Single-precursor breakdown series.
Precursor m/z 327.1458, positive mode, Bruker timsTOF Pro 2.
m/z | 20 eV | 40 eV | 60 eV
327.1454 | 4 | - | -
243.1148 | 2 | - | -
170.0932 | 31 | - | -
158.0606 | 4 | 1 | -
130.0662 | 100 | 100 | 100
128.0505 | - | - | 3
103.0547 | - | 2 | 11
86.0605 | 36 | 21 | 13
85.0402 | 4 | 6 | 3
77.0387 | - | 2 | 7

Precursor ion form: [M+H]+. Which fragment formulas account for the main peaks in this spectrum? 170.0932 C7H12N3O2+, 130.0662 C9H8N+, 86.0605 C4H8NO+. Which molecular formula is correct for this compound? C17H18N4O3. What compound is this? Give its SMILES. Cc1nnc(C2COCCN2C(=O)Cc2c[nH]c3ccccc23)o1.
